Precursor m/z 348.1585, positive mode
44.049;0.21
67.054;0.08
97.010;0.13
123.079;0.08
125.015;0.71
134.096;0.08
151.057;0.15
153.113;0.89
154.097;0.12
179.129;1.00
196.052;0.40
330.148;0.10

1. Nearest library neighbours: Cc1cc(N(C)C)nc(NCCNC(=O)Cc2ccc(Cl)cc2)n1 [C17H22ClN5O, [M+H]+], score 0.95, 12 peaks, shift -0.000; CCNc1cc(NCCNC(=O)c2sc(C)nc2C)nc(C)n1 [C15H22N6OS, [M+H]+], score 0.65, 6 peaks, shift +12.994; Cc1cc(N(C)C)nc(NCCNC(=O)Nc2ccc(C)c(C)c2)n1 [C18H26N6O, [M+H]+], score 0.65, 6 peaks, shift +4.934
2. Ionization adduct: [M+H]+
3. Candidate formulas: C10H21F4N7S (-0.9 ppm), C22H21NO3 (-2.7 ppm), C13H23FN5O3P (-3.0 ppm); 30 CHNOPSFCl formulas within 5 ppm
4. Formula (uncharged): C22H21NO3
5. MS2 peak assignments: 330.148 C22H20NO2+; 196.052 C13H8O2+; 67.054 C5H7+; 44.049 C2H6N+
6. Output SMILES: Cc1c(Cc2ccccc2)c(=O)oc2c3c(ccc12)OCN(C1CC1)C3
7. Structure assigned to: 3-benzyl-9-cyclopropyl-4-methyl-9,10-dihydro-2H,8H-chromeno[8,7-e][1,3]oxazin-2-one
8. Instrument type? Orbitrap ID-X
9. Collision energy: NCE 60
